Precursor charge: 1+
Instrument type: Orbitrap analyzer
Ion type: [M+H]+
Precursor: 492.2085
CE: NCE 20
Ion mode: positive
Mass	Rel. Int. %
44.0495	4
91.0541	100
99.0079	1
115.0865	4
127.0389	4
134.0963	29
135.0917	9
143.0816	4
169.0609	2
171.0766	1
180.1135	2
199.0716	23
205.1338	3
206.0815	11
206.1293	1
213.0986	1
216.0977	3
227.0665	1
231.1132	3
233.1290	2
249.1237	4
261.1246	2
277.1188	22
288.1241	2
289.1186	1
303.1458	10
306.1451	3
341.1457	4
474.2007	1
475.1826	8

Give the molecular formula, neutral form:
C22H29N5O8
SMILES:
CCOC(=O)C=CC(=O)N(CC(N)=O)NC(=O)C(C)NC(=O)C(C)NC(=O)OCc1ccccc1
